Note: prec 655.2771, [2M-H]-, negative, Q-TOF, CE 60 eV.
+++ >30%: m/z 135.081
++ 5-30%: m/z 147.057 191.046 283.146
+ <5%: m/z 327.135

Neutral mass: 328.1423
Which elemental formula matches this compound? C18H20N2O4
Major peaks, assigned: 283.146 C17H19N2O2-; 191.046 C9H7N2O3-; 147.057 C8H7N2O-; 135.081 C9H11O-
Give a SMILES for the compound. c1(C(=O)NCCOc2ccccc2C(C)C)ccc(C(=O)O)nc1
